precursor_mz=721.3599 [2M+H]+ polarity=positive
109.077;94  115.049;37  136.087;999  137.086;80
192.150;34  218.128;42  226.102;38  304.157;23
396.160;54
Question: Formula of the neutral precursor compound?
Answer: C19H22F2N4O
Question: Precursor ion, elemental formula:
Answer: C38H45F4N8O2+
Question: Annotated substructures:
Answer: amide; secondary amine; benzene ring; piperidine; pyrazole; aryl fluoride
Question: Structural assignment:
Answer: Cn1ncc2c1CCNC2C(=O)N1CCC(c2ccc(F)cc2F)CC1
Question: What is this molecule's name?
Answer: 4-(2,4-difluorophenyl)-1-{1-methyl-1H,4H,5H,6H,7H-pyrazolo[4,3-c]pyridine-4-carbonyl}piperidine
Question: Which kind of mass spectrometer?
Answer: Bruker timsTOF Pro 2
Question: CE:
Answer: 60 eV
Question: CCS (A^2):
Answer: 266.5
